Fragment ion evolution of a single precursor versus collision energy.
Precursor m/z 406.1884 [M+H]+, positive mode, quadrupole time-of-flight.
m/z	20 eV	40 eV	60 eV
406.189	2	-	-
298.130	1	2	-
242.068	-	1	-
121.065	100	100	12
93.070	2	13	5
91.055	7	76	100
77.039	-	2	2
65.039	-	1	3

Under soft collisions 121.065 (C8H9O+) leads; under hard collisions 91.055 (C7H7+) leads.
What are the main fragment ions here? 121.065 C8H9O+, 93.070 C7H9+, 91.055 C7H7+. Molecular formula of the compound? C22H23N5O3. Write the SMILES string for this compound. CCCCn1c(=O)[nH]c(=O)c2c1nc(-c1ccccn1)n2Cc1ccccc1OC.
